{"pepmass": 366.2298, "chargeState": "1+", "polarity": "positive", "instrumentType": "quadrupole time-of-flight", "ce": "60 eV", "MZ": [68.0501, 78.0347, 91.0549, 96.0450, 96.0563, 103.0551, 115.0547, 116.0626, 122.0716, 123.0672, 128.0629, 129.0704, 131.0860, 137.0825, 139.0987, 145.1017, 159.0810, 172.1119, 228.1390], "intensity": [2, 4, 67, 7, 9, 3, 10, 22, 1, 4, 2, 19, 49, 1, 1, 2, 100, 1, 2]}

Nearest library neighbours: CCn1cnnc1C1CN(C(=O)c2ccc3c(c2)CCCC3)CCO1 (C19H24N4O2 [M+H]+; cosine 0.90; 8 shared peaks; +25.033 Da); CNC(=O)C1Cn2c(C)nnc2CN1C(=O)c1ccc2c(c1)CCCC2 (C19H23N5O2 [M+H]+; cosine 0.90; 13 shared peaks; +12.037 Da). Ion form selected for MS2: [M+H]+. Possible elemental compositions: C18H36FNOS2 (+0.8 ppm), C21H27N5O (+2.6 ppm), C18H31N5OS (-6.6 ppm), C15H32FN5O2S (-9.7 ppm); 23 CHNOPSFCl formulas within 10 ppm. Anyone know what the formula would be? C21H27N5O. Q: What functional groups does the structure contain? amide; tertiary amine; benzene ring; pyrrolidine; pyrimidine. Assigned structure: CN(Cc1nccc(N)n1)C1CCN(C(=O)c2ccc3c(c2)CCCC3)C1. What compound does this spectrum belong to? 2-({methyl[1-(5,6,7,8-tetrahydronaphthalene-2-carbonyl)pyrrolidin-3-yl]amino}methyl)pyrimidin-4-amine.
